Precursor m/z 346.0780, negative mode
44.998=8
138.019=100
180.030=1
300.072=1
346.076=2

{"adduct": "[M+HCOO]-", "formula": "C12H15NO8", "class": "Organooxygen compounds / Carbohydrates and carbohydrate conjugates", "smiles": "OC1C(Oc2ccc([N+](=O)[O-])cc2)OC(CO)C(O)C1O", "name": "p-Nitrophenyl-alpha-galactopyranoside", "instrument": "Orbitrap ID-X", "collision_energy": "NCE 15"}
